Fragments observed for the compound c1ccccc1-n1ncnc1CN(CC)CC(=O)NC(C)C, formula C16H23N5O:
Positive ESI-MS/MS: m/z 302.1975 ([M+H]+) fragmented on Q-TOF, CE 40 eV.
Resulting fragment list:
{215.1304, 17}
{158.0718, 99}
{157.1342, 83}
{131.0612, 16}
{129.1028, 3}
{115.0872, 4}
{100.0761, 7}
{72.0816, 100}
{70.0660, 7}
CCS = 175.0
